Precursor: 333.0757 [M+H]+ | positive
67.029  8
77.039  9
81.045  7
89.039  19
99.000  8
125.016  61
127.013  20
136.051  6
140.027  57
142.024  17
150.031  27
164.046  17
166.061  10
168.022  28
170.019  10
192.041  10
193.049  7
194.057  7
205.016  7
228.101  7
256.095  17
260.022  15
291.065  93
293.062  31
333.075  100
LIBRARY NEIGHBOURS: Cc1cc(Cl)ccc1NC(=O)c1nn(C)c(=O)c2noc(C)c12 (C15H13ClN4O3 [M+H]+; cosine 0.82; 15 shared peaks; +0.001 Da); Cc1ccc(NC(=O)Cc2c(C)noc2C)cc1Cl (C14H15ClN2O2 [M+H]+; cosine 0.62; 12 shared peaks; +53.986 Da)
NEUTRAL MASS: 332.0676
FORMULA: C15H13ClN4O3
FRAGMENTS: 291.065 C13H12ClN4O2+, 168.022 C8H7ClNO+, 150.031 C6H4N3O2+, 140.027 C7H7ClN+, 125.016 C7H6Cl+
DIAGNOSTIC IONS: 125.016 = chlorobenzyl, 77.039 = phenyl
GROUPS: amide; benzene ring; aryl chloride
SMILES: Cc1c(Cl)cccc1NC(=O)c1nn(C)c(=O)c2noc(C)c12
INSTRUMENT: Bruker timsTOF Pro 2
COLLISION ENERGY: 20/40/60 eV combined
CCS: 178.6
